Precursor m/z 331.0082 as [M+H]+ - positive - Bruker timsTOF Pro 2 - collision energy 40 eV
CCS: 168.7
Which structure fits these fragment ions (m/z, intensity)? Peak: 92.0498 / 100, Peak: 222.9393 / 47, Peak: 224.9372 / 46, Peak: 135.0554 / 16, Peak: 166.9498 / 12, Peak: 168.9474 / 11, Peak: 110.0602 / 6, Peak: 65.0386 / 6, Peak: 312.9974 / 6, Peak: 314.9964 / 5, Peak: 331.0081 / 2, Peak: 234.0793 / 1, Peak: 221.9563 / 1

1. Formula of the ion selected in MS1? C15H12BrN2O2+
2. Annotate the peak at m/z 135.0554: C7H7N2O+
3. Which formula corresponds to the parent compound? C15H11BrN2O2
4. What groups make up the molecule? amide, benzene ring, pyridine, furan, aryl bromide
5. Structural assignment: Cc1cccc(NC(=O)c2cc3cc(Br)ccc3o2)n1
6. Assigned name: 5-bromo-N-(6-methylpyridin-2-yl)-1-benzofuran-2-carboxamide
